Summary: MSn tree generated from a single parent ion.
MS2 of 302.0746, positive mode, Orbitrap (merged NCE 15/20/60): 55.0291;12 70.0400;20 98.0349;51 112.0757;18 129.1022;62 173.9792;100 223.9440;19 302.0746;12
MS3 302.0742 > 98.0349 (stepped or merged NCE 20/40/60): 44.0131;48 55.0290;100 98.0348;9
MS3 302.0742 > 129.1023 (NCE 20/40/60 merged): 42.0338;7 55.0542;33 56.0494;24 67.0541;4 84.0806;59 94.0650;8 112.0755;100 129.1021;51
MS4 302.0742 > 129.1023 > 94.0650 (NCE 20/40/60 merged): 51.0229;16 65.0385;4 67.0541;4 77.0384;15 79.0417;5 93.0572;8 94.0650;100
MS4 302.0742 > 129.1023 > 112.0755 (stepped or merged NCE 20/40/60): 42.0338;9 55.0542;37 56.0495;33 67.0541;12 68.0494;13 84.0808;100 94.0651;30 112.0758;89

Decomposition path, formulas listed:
C10H16N5O2S2+ -(C4H3N3OS2)-> C6H13N2O+ -(H5NO)-> C6H8N+
C10H16N5O2S2+ -(C4H3N3OS2)-> C6H13N2O+ -(H3N)-> C6H10NO+
Question: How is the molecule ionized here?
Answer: [M+H]+
Question: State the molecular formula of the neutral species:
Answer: C10H15N5O2S2
Question: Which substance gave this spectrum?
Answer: 1-{[(5-amino-1,3,4-thiadiazol-2-yl)sulfanyl]acetyl}piperidine-4-carboxamide
Question: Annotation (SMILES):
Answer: NC(=O)C1CCN(C(=O)CSc2nnc(N)s2)CC1
